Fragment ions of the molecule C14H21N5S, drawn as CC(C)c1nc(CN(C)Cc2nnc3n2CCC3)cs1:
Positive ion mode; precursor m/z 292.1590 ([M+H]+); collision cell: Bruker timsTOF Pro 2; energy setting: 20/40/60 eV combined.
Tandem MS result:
big peaks [30-100%]: 140.0539 [C7H10NS+], 183.0963 [C9H15N2S+], 292.1596 [C14H22N5S+]
mid-size peaks [5-30%]: 70.9963
small peaks [0-5%]: 249.1175 [C12H17N4S+]
CCS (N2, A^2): 167.9
